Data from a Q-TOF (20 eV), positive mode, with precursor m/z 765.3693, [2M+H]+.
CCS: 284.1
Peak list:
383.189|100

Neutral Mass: 382.1805
Formula: C21H23FN4O2
